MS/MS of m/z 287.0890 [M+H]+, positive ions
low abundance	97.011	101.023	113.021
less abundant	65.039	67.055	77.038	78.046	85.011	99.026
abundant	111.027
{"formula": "C12H18N2O2S2", "smiles": "Cc1ccsc1CNC(=O)NCC1(O)CCSC1", "instrument": "Bruker timsTOF Pro 2", "collision_energy": "60 eV", "ccs": "162.6"}
